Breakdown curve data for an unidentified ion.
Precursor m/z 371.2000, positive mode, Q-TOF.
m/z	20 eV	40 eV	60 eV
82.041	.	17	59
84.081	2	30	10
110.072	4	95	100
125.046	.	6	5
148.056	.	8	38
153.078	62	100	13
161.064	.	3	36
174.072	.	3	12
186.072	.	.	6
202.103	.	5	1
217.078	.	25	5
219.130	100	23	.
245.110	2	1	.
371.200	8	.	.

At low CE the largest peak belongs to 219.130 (C13H16FN2+); by high CE, 110.072 (C5H8N3+) is largest.
Question: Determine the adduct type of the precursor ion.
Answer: [M+H]+
Question: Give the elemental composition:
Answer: C19H23FN6O
Question: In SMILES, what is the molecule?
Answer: CCn1ncnc1CNC(=O)N1CCC(c2c[nH]c3ccc(F)cc23)CC1
Question: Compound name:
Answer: N-[(1-ethyl-1H-1,2,4-triazol-5-yl)methyl]-4-(5-fluoro-1H-indol-3-yl)piperidine-1-carboxamide
